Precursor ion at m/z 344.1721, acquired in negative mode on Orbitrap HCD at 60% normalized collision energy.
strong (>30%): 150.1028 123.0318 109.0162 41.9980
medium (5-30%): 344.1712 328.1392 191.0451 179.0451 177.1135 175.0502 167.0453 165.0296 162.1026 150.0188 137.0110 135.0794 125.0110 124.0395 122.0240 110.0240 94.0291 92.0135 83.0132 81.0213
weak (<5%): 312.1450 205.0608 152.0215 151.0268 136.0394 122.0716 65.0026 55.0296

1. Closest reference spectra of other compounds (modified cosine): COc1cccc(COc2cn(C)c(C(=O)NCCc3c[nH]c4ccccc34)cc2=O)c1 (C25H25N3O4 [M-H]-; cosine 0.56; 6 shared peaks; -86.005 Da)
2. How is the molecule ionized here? [M-H]-
3. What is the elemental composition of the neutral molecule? C17H23N5O3
4. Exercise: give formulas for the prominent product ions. 150.1028 C8H12N3-; 124.0395 C6H6NO2-; 41.9980 CNO-
5. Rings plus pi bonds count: 9
6. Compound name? 3-[4-(5-ETHYL-4H-1,2,4-TRIAZOL-3-YL)PIPERIDINE-1-CARBONYL]-2,6-DIMETHOXYPYRIDINE
7. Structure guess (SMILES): CCc1nc(C2CCN(C(=O)c3ccc(OC)nc3OC)CC2)n[nH]1
